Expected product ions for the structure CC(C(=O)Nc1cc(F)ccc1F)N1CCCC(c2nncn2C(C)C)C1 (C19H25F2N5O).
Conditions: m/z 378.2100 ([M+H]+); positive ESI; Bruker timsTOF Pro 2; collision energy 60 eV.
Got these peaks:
(179.130, 100) "C9H15N4+"
(110.097, 80) "C7H12N+"
(122.072, 48) "C6H8N3+"
(96.056, 45)
(136.088, 27)
(138.103, 14)
(124.087, 10) "C6H10N3+"
(108.081, 9) "C7H10N+"
(164.119, 9)
(82.066, 8) "C5H8N+"
(142.046, 8) "C7H6F2N+"
(151.099, 6)
